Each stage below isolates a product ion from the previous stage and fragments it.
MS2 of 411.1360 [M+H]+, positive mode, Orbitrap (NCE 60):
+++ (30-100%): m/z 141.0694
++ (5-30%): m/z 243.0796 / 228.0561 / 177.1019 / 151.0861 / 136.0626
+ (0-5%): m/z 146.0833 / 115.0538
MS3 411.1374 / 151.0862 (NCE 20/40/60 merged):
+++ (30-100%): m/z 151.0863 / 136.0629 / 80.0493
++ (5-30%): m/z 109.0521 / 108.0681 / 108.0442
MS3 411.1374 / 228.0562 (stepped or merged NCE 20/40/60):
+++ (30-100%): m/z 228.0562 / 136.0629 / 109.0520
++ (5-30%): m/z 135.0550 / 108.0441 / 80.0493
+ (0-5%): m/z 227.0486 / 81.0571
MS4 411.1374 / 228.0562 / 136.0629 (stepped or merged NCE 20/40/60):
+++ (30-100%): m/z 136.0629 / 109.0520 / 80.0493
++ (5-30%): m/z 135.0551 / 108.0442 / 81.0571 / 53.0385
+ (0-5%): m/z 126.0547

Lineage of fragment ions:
C22H23N2O4S+, minus C14H12O3S gives C8H11N2O+
C22H23N2O4S+, minus C13H11O gives C9H12N2O3S+, minus C2H4O2S gives C7H8N2O+
{"formula": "C22H22N2O4S", "smiles": "COc1ccc(N2CCCS2(=O)=O)cc1NC(=O)Cc1cccc2ccccc12"}
